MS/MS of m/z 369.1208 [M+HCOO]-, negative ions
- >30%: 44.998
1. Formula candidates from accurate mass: C10H16N10OS (-1.0 ppm), C17H16N4O3 (+1.1 ppm), C14H20ClF3N2O (+3.0 ppm), C12H17ClN8O (+3.7 ppm), C14H23ClF2N2S (-3.9 ppm); 23 CHNOPSFCl formulas within 5 ppm
2. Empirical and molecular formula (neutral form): C17H16N4O3
3. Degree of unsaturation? 12
4. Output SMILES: O=C(c1ccoc1)N1CC(n2cc(COc3ccccc3)nn2)C1
5. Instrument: Orbitrap ID-X
6. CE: 60% (normalized)
